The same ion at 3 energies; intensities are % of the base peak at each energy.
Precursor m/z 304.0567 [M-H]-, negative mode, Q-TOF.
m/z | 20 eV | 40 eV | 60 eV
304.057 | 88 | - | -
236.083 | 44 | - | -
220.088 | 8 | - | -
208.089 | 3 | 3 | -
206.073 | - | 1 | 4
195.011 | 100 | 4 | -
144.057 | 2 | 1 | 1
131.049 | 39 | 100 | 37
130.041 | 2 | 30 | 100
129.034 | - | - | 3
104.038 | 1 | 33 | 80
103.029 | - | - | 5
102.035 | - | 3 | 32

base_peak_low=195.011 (C7H5N3O2S-); base_peak_high=130.041 (C7H4N3-)
Main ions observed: 195.011 C7H5N3O2S-; 130.041 C7H4N3-; 102.035 C7H4N-. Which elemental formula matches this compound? C14H12FN3O2S. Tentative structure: O=S(=O)(Cc1ccccc1F)Nc1ccc2[nH]ncc2c1.
